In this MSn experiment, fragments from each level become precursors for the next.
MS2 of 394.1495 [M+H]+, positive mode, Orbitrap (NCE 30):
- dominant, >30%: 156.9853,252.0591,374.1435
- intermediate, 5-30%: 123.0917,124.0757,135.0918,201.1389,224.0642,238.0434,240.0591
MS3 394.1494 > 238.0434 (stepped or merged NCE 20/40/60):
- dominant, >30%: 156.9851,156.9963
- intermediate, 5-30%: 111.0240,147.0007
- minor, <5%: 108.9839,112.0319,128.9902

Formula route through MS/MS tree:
C20H23ClF2N3O+ -(C8H13FN2)-> C12H10ClFNO+
1. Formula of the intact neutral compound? C20H22ClF2N3O
2. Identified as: Befiradol
3. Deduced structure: Cc1ccc(CNCC2(F)CCN(C(=O)c3ccc(F)c(Cl)c3)CC2)nc1
